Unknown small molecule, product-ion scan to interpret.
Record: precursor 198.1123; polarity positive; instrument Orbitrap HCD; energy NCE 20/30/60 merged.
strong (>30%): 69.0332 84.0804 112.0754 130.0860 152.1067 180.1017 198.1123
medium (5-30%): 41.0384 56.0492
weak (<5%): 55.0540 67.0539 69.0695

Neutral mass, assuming [M+H]+: 198.1123 - 1.0073 = 197.1050 Da.
Candidate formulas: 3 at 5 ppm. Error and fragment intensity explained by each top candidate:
C8H17F2NS +0.2 ppm, 27%
C10H15NO3 -0.9 ppm, 100%
C5H16ClN5O +3.5 ppm, 0%
Evidence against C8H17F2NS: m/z 130.0860 is matched only by C6H12NO2+ from C10H15NO3.
Of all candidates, C10H15NO3 explains the product ions best (-0.9 ppm, RDBE 4).
Observed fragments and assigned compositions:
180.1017 C10H14NO2+, loss of water (H2O)
152.1067 C9H14NO+, loss of formic acid (or H2O + CO) (CH2O2)
130.0860 C6H12NO2+, loss of C4H4O
112.0754 C6H10NO+, loss of C4H6O2
84.0804 C5H10N+, loss of C5H6O3; tetrahydropyridinium (piperidine type)
69.0332 C4H5O+, loss of C6H11NO2
56.0492 C3H6N+, loss of C7H10O3
55.0540 C4H7+, loss of C6H9NO3
41.0384 C3H5+, loss of C7H11NO3
Bond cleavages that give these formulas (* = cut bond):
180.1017 *C(=O)C1CCCN(C(=O)C2CC2)C1
152.1067 *C1CCCN(C(=O)C2CC2)C1
130.0860 *N1CCCC(C(=O)O)C1
84.0804 *C1CCCN(*)C1
Assigned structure O=C(O)C1CCCN(C(=O)C2CC2)C1; molecular formula C10H15NO3.
